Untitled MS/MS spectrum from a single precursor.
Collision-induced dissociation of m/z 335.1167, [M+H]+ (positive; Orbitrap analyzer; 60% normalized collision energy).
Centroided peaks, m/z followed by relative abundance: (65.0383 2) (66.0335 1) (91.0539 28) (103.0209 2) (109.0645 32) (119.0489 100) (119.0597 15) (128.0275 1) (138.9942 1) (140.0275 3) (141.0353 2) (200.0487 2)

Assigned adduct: [M+H]+. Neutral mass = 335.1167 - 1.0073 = 334.1094 Da.
formula_candidates=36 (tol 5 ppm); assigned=C15H18N4O3S; error=-1.6 ppm; rdbe=9
Fragment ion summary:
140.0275 C5H6N3S+, loss of C10H13NO3
119.0489 C8H7O+, loss of C7H12N4O2S
91.0539 C7H7+, loss of C8H12N4O3S
Substructure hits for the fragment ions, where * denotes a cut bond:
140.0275 *CSc1nnc(C*)n1C
119.0489 *C(=O)c1cccc(C)c1
91.0539 *c1cccc(C)c1
ID: COC(=O)CSc1nnc(CNC(=O)c2cccc(C)c2)n1C  FORMULA: C15H18N4O3S
